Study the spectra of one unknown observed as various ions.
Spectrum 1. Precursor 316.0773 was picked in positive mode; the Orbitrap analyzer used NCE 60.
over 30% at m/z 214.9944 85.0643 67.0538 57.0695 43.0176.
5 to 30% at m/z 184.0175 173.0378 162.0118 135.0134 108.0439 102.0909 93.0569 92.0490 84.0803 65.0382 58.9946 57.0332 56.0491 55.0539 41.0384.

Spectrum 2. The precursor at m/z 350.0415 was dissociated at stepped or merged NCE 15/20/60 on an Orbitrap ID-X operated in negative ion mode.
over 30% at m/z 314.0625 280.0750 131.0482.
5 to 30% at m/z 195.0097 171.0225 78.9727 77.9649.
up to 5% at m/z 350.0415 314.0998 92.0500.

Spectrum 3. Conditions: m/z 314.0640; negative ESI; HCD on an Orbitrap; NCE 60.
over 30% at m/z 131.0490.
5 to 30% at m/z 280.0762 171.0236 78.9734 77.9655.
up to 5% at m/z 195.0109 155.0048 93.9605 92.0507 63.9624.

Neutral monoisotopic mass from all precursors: 315.0700 from 316.0773 as [M+H]+; 315.0721 from 350.0415 as [M+Cl]-; 315.0713 from 314.0640 as [M-H]-.
What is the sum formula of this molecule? C12H17N3O3S2. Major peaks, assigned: from the [M+H]+ precursor, 214.9944 C7H7N2O2S2+, 85.0643 C5H9O+, 67.0538 C5H7+, 57.0695 C4H9+, 43.0176 C2H3O+. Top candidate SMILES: NS(=O)(=O)c1ccc(NC(=S)NCC2CCCO2)cc1.
